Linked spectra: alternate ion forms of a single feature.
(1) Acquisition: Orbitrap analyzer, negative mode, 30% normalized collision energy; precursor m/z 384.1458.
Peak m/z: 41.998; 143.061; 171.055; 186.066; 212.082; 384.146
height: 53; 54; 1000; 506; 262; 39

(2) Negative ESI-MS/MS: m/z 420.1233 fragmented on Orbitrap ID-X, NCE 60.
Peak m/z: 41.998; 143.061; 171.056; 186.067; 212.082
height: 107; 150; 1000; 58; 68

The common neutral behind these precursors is 385.1531 from 384.1458 as [M-H]-, 385.1539 from 420.1233 as [M+Cl]-.
From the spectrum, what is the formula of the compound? C22H19N5O2
What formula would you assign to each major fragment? from the [M-H]- precursor, 212.082 C12H10N3O-, 186.066 C10H8N3O-, 171.055 C10H7N2O-, 143.061 C9H7N2-, 41.998 CNO-
Structure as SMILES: c1cc(=O)n(CCNC(=O)c2cc(-c3ccccc3)n[nH]2)nc1-c1ccccc1
